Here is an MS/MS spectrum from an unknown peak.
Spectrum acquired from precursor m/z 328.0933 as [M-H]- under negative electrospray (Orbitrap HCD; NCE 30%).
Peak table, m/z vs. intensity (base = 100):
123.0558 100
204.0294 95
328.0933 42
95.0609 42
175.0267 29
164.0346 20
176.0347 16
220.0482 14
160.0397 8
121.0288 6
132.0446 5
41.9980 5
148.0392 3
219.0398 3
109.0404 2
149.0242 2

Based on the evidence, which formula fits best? C16H15N3O5. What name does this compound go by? N-(2-{2-[1-(2-furyl)ethylidene]hydrazino}-2-oxoethyl)-1,3-benzodioxole-5-carboxamide. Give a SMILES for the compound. CC(=NNC(=O)CNC(=O)c1ccc2c(c1)OCO2)c1ccco1.
